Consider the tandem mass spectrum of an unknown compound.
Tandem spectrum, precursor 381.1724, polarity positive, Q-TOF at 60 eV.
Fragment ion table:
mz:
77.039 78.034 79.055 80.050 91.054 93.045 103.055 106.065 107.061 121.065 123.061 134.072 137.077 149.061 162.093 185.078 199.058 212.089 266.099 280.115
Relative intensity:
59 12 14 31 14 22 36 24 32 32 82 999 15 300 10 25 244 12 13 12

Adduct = [M+H]+
Formula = C18H22F2N4O3
Smiles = n1c(COC)nn2c1CCC(NC(=O)c1cc(C)c(OC(F)F)c(C)c1)C2
